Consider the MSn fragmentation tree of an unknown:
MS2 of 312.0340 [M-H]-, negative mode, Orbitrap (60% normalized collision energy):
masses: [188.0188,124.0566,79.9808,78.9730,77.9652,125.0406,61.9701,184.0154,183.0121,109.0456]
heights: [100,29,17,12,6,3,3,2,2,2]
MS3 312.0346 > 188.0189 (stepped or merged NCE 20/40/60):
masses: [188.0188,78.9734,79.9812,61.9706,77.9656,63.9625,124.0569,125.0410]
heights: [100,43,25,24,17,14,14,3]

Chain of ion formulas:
C13H11FNO5S- -(C6H4O3)-> C7H7FNO2S-
Elemental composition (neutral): C13H12FNO5S
Any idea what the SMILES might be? Cc1cc(F)ccc1S(=O)(=O)NCc1ccc(C(=O)O)o1
